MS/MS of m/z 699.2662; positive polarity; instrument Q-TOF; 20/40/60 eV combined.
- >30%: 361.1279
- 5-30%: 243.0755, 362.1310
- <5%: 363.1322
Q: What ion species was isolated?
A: [2M+Na]+
Q: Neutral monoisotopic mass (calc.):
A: 338.1379
Q: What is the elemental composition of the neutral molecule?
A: C18H18N4O3
Q: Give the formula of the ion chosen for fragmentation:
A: C36H36N8NaO6+
Q: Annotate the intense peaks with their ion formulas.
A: 361.1279 C18H18N4NaO3+
Q: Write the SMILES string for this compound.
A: n1oc(C(=O)N2CCCCC2c2nc(-c3ccccc3)no2)cc1C
